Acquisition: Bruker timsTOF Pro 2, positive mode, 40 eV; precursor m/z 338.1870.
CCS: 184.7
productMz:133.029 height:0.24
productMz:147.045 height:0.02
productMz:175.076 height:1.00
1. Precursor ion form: [M+H]+
2. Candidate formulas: C20H23N3O2 (+2.1 ppm), C13H20FN9O (+6.6 ppm), C10H27N9S2 (-10.0 ppm); 30 CHNOPSFCl formulas within 10 ppm
3. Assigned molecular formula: C20H23N3O2
4. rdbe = 11
5. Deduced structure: CC1(C)COc2c(C(=O)N3CCC(c4ccncn4)CC3)cccc21
